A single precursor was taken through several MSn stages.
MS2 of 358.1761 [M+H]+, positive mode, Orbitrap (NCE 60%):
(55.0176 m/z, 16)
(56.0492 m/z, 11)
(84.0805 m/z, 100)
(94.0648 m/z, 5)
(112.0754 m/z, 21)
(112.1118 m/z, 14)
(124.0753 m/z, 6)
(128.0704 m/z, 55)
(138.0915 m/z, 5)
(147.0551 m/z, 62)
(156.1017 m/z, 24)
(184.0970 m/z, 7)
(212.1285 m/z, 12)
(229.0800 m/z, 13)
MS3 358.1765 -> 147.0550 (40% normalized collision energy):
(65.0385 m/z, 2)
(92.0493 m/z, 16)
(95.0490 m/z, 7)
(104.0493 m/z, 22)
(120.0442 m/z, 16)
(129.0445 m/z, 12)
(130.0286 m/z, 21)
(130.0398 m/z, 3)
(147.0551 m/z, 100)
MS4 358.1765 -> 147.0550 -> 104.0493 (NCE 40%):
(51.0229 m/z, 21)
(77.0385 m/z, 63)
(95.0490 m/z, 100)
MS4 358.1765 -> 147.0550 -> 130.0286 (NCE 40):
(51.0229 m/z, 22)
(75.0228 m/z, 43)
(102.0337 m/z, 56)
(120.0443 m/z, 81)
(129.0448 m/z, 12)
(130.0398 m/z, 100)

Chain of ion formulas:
C19H24N3O4+ -(C11H17NO3)-> C8H7N2O+ -(CHNO)-> C7H6N+
C19H24N3O4+ -(C11H17NO3)-> C8H7N2O+ -(H3N)-> C8H4NO+
formula: C19H23N3O4
name: ethyl 1-(3-(4-oxoquinazolin-3(4H)-yl)propanoyl)piperidine-3-carboxylate
smiles: c1cccc2c(=O)n(CCC(=O)N3CCCC(C(=O)OCC)C3)cnc12
